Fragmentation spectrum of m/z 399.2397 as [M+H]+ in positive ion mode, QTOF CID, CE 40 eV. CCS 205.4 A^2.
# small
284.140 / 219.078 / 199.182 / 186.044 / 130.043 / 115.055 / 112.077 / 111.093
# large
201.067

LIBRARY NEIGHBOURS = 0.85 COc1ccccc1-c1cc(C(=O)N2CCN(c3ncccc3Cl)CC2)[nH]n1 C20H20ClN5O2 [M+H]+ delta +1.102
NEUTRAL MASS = 398.2318
CANDIDATE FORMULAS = C16H36Cl2N6O (-0.9 ppm), C22H30N4O3 (+1.6 ppm), C18H35FO8 (+2.1 ppm), C17H36FN2O5P (-5.4 ppm), C18H26N10O (+8.3 ppm); 60 CHNOPSFCl formulas within 10 ppm
FORMULA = C22H30N4O3
PRECURSOR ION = C22H31N4O3+
SMILES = COc1ccccc1-c1cc(C(=O)N2CCC(C(=O)NC(C)C(C)C)CC2)[nH]n1
